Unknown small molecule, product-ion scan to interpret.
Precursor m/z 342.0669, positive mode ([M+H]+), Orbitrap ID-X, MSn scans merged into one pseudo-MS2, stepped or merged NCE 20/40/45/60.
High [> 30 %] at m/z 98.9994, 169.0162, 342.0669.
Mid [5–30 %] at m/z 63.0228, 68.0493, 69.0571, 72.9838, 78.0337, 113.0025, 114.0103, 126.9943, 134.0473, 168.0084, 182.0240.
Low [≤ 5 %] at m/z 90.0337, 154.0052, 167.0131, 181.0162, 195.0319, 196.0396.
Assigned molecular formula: C14H16ClN3O3S
Candidate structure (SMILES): o1c(N2CCN(S(=O)(=O)C3CC3)CC2)nc2cc(Cl)ccc12
